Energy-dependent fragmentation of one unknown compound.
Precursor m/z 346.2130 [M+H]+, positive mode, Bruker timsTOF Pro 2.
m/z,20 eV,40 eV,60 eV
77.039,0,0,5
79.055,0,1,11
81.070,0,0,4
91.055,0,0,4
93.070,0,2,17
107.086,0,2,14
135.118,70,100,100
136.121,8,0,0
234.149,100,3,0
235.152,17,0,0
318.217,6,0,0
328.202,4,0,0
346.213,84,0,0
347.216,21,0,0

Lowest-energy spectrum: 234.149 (C14H20NO2+) on top. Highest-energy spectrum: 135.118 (C10H15+) on top.
Key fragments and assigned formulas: 234.149 C14H20NO2+, 135.118 C10H15+, 107.086 C8H11+, 93.070 C7H9+, 79.055 C6H7+
Molecular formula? C19H27N3O3
Proposed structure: Cc1noc(C)c1NC(=O)CCNC(=O)C12CC3CC(CC(C3)C1)C2
